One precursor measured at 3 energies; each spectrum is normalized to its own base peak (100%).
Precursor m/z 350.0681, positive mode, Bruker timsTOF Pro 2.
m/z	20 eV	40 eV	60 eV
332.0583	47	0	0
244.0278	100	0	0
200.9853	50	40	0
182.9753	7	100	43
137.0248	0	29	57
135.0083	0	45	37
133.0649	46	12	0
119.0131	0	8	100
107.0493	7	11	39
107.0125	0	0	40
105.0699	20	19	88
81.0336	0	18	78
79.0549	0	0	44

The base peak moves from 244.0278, C9H10NO5S+, at the lowest energy to 119.0131, C7H3O2+, at the highest.
ADDUCT	[M+H]+
FORMULA	C16H15NO6S
SMILES	O=C(O)c1cc(S(=O)(=O)N2CCOc3ccccc3C2)ccc1O
